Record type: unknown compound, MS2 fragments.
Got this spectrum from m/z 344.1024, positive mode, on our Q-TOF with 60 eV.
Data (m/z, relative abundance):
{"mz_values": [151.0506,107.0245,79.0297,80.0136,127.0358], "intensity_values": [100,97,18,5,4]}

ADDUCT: [M+H]+
FORMULA: C15H13F4N3O2
NAME: N-[1-(2,5-difluorophenyl)-2,2-difluoroethyl]-5H,6H,8H-imidazo[2,1-c][1,4]oxazine-2-carboxamide
SMILES: O=C(NC(c1cc(F)ccc1F)C(F)F)c1cn2c(n1)COCC2
